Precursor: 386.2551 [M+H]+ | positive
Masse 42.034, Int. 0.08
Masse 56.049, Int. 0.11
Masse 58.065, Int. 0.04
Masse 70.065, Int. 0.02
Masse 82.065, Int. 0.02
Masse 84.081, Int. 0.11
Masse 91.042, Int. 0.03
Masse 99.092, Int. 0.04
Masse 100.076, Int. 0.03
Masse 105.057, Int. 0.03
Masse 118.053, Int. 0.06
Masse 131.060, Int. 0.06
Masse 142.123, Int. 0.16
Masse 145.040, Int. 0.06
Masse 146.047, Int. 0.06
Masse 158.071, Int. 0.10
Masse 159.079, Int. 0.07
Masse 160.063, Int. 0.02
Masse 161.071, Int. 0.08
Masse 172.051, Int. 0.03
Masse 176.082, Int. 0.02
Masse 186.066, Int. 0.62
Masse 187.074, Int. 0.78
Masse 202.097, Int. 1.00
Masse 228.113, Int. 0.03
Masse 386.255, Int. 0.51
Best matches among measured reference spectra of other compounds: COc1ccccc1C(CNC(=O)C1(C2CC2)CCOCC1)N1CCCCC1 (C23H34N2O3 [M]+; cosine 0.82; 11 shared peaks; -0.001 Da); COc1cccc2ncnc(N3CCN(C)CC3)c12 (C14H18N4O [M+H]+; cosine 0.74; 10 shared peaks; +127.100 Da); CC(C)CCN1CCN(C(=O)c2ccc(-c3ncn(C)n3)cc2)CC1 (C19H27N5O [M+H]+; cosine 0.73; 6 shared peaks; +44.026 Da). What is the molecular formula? C21H31N5O2. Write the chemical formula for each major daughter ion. 202.097 C11H12N3O+, 187.074 C10H9N3O+, 186.066 C10H8N3O+. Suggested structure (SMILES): C(C1CN(C(C)C)CCO1)N1CCN(c2ncnc3cccc(OC)c23)CC1. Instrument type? Orbitrap ID-X, MSn scans merged into one pseudo-MS2. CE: merged NCE 20/40/45/60.
